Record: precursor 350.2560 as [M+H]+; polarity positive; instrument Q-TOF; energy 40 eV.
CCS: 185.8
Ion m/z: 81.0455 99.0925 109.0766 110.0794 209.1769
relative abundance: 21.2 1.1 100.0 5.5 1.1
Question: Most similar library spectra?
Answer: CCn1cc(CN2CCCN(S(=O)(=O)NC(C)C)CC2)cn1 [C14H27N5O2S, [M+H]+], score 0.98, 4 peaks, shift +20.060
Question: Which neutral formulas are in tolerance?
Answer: C17H36ClN3O2 (-2.5 ppm), C18H31N5O2 (+2.7 ppm), C18H39NOS2 (+4.1 ppm), C16H30F3N5 (+9.7 ppm); 11 CHNOPSFCl formulas within 10 ppm
Question: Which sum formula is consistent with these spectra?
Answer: C18H31N5O2
Question: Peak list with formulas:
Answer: 109.0766 C6H9N2+, 81.0455 C4H5N2+
Question: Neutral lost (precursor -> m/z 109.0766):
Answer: C12H23N3O2
Question: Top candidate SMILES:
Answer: CCn1cc(CN2CCCN(C(=O)NC3CCCC3OC)CC2)cn1
Question: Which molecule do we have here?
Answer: 4-[(1-ethyl-1H-pyrazol-4-yl)methyl]-N-[(1R,2R)-2-methoxycyclopentyl]-1,4-diazepane-1-carboxamide
